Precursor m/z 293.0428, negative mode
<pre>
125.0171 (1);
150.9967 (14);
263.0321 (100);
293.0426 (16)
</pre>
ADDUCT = [M-H]-
FORMULA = C13H14N2O2S2
SMILES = CCc1ccsc1C(=O)Nc1nc2c(s1)COCC2
INSTRUMENT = Bruker timsTOF Pro 2
COLLISION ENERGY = 20 eV
CCS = 170.5
